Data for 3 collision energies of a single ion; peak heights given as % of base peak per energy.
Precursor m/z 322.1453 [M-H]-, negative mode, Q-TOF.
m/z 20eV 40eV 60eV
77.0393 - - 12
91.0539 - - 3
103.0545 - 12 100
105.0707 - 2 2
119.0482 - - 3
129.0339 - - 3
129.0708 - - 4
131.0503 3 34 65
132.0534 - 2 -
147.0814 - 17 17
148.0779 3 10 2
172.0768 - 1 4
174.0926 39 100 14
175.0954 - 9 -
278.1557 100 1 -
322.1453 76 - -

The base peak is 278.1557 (C19H20NO-) when the collision energy is low and 103.0545 (C8H7-) when it is high.
{"fragments": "278.1557 C19H20NO-, 174.0926 C11H12NO-, 148.0779 C9H10NO-, 131.0503 C9H7O-, 103.0545 C8H7-, 77.0393 C6H5-", "formula": "C20H21NO3", "smiles": "O=C(CCc1ccccc1C(=O)O)NC1CC(c2ccccc2)C1"}
